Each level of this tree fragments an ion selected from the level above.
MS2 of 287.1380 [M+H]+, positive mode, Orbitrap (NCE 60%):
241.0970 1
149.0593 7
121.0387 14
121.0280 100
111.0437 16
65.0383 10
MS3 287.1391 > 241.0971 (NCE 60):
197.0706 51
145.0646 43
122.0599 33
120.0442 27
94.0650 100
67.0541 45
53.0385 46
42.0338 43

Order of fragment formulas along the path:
C16H19N2O3+ -(C2H6O)-> C14H13N2O2+
1. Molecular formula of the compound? C16H18N2O3
2. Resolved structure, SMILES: CCOc1ccc(C(=O)Nc2c(C)ccn(C)c2=O)cc1
